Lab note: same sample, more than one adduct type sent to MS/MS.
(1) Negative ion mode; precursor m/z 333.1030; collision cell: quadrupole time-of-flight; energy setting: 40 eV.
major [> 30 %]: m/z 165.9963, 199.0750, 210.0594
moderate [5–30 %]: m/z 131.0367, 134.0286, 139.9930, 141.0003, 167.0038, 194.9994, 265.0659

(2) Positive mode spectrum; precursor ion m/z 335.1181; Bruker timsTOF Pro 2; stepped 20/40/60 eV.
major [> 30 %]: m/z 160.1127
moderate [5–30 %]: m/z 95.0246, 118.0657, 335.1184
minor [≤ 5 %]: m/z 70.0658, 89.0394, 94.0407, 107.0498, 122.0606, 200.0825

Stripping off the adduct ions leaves 334.1103 from 333.1030 as [M-H]-; 334.1108 from 335.1181 as [M+H]+.
{"formula": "C15H18N4O3S", "fragments": "from the [M+H]+ precursor, 118.0657 C8H8N+, 95.0246 C4H3N2O+, 94.0407 C4H4N3+", "smiles": "O=C(NCc1ccc(S(=O)(=O)N2CCCC2)cc1)c1cc[nH]n1"}
